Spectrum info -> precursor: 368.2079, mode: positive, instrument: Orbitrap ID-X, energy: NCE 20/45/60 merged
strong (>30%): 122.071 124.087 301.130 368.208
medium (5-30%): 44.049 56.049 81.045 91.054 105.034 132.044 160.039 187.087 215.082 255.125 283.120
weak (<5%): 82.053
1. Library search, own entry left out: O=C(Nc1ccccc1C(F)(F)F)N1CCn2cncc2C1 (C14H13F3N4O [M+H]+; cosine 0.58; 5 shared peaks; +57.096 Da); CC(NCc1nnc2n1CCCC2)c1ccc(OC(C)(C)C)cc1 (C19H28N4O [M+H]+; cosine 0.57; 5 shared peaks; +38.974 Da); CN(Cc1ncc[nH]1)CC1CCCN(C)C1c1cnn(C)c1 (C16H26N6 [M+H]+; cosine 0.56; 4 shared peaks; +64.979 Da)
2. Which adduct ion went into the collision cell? [M+H]+
3. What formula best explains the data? C20H25N5O2
4. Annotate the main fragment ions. 283.120 C15H15N4O2+, 160.039 C9H6NO2+, 124.087 C6H10N3+, 122.071 C6H8N3+, 81.045 C4H5N2+
5. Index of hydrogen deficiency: 11
6. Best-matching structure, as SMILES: O=C(NCc1ccc(C(=O)N2CCCCC2)cc1)N1CCn2cncc2C1
